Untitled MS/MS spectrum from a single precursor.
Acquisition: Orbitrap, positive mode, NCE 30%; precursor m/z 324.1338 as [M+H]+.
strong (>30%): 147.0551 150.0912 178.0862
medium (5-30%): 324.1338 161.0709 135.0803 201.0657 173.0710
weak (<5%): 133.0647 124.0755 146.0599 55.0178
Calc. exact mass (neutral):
323.1270
Precursor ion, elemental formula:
C18H18N3O3+
What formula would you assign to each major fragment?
201.0657 C11H9N2O2+, 178.0862 C10H12NO2+, 173.0710 C10H9N2O+, 161.0709 C9H9N2O+, 150.0912 C9H12NO+, 147.0551 C8H7N2O+, 133.0647 C9H9O+, 124.0755 C7H10NO+
Determine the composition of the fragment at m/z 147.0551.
C8H7N2O+
Molecular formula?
C18H17N3O3
Q: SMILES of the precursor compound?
COc1ccccc1NC(=O)C(C)n1cnc2ccccc2c1=O
